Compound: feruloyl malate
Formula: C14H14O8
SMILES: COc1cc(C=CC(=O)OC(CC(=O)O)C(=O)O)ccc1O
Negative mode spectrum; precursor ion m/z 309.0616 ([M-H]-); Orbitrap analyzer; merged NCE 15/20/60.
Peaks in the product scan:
71.0135   13 C3H3O2-
89.0394   4 C7H5-
115.0035   7 C4H3O4-
117.0344   5 C8H5O-
133.0141   21 C4H5O5-
134.0371   49 C8H6O2-
149.0606   2 C9H9O2-
193.0502   100 C10H9O4-
